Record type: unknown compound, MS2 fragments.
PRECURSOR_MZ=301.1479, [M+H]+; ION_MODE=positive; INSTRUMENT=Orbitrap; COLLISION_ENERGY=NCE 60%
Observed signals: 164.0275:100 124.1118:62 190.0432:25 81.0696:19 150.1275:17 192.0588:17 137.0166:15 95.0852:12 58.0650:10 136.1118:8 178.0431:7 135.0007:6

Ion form [M+H]+; neutral M computed as 301.1479 - 1.0073 = 300.1406.
16 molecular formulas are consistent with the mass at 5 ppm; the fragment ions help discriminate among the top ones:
C15H22ClFN2O +0.5 ppm, 100%
C16H20N4S -0.8 ppm, 100%
C10H19F3N4O3 -1.0 ppm, 86%
C11H23F2N2O3P -2.7 ppm, 86%
C13H21FN4OS -4.6 ppm, 92%
Candidate C16H20N4S preferred (-0.8 ppm, RDBE 9); candidates such as C15H22ClFN2O achieve the same coverage only with more heteroatom kinds.
Going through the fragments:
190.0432 C9H8N3S+, loss of C7H13N
164.0275 C7H6N3S+, loss of C9H15N
150.1275 C10H16N+, loss of C6H5N3S
124.1118 C8H14N+, loss of C8H7N3S
81.0696 C6H9+, loss of C10H12N4S
Fragmentation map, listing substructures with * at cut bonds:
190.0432 *C1CN(c2nc3cnccc3s2)C1
150.1275 *CC(C*)N1CC2CCCC2C1
124.1118 *C(*)N1CC2CCCC2C1
Record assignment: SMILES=c1(N2CC(N3CC4CCCC4C3)C2)nc2cnccc2s1; formula=C16H20N4S
